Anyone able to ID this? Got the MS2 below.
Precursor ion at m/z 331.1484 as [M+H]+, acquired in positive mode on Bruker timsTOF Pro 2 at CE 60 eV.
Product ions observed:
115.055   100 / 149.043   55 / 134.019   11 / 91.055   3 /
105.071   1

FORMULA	C18H22N2O2S
SMILES	N#CCCN(C(=O)C1SCCc2ccccc21)C1CCOCC1
